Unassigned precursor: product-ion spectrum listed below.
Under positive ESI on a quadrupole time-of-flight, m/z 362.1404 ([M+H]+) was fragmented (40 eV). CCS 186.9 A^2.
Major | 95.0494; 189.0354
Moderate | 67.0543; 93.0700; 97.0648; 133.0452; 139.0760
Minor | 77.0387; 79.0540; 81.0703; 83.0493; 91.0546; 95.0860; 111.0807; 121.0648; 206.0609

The [M+H]+ assignment implies a neutral mass of 362.1404 - 1.0073 = 361.1331 Da.
Mass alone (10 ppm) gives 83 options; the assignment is C19H20FNO5, error +1.6 ppm, RDBE 10.
Given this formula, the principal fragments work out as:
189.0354 C11H6FO2+, loss of C8H15NO3
133.0452 C9H6F+, loss of C10H15NO5
97.0648 C6H9O+, loss of C13H12FNO4
95.0494 C6H7O+, loss of C13H14FNO4
93.0700 C7H9+, loss of C12H12FNO5
67.0543 C5H7+, loss of C14H14FNO5
Substructures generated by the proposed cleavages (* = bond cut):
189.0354 *C(=O)c1ccc(-c2ccc(F)cc2)o1
97.0648 *C(*)C1CCOCC1
95.0494 *C(*)C1CCOCC1
The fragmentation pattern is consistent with O=C(NCC(C(=O)O)C1CCOCC1)c1ccc(-c2ccc(F)cc2)o1, formula C19H20FNO5.
